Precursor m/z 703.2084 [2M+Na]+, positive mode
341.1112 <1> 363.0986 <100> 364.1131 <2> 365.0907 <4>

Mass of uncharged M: 340.1093
Which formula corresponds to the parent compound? C15H20N2O5S
Deduce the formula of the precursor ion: C30H40N4NaO10S2+
Instrument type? Bruker timsTOF Pro 2
CE: stepped 20/40/60 eV
CCS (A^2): 248.0
